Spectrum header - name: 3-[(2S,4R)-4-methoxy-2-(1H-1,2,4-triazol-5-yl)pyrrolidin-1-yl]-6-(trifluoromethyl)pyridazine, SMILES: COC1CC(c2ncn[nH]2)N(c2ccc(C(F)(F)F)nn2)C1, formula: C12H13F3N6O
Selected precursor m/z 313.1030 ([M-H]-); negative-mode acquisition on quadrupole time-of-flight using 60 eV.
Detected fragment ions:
strong (>30%): 94.010 162.029
medium (5-30%): 114.016 94.041 106.041 135.018 74.004 108.057
Ion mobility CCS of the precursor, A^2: 168.1
